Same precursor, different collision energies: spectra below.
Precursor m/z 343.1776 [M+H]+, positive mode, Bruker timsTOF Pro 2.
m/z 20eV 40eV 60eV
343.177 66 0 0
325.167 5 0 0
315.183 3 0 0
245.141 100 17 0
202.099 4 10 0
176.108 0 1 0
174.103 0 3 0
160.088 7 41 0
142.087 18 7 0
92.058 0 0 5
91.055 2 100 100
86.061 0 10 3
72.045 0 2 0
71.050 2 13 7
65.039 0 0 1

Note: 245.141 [C13H17N4O+] is the top peak at low CE, replaced by 91.055 [C7H7+] once the energy is high.
Fragmentation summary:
245.141 C13H17N4O+, 202.099 C11H12N3O+, 160.088 C9H10N3+, 142.087 C7H12NO2+, 91.055 C7H7+, 71.050 C4H7O+
Based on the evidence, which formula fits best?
C18H22N4O3
Tentative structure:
O=C(C1CCCO1)N1CCOCC1c1ncn(Cc2ccccc2)n1
